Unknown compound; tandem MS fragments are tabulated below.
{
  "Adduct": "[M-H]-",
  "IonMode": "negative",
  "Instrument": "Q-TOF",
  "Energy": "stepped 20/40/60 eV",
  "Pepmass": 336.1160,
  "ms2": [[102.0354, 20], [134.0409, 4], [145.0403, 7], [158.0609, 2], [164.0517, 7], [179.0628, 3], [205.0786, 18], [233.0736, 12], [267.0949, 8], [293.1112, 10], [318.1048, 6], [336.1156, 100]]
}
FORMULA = C19H16FN3O2
SMILES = Cc1cc(F)ccc1C1C(=O)NCCN1C(=O)c1cccc(C#N)c1
